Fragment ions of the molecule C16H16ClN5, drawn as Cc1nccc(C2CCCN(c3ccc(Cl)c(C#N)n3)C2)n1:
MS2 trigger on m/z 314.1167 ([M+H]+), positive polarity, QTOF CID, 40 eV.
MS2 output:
-----
120.0816(0.08) <C8H10N+>
123.0927(0.06) <C7H11N2+>
135.0924(1.00) <C8H11N2+>
146.0843(0.19) <C9H10N2+>
147.0918(0.08) <C9H11N2+>
161.1080(0.23) <C10H13N2+>
180.0330(0.33) <C8H7ClN3+>
192.0333(0.08) <C9H7ClN3+>
-----
